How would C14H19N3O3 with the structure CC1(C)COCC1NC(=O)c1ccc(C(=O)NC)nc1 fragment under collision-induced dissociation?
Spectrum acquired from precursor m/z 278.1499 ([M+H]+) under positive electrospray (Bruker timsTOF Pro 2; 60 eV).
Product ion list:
**high (over 30%)** 78.034 79.055 81.070 83.050 97.066 117.045 118.053
**mid (5 to 30%)** 77.040 80.051 91.042 121.040 132.068
CCS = 173.3
